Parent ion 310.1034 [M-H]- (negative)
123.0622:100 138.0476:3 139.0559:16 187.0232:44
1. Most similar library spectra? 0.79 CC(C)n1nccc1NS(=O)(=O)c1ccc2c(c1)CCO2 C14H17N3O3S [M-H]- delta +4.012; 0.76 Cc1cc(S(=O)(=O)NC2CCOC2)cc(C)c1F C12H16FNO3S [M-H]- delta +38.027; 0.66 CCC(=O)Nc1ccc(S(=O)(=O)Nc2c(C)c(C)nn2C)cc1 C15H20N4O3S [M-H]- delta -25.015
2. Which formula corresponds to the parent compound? C14H18FN3O2S
3. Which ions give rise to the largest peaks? 187.0232 C8H8FO2S-; 123.0622 C8H8F-
4. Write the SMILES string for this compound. C(C)c1nn(C)cc1NS(=O)(=O)c1cc(C)c(F)c(C)c1
5. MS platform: Bruker timsTOF Pro 2
6. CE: 60 eV
7. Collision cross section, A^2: 172.6
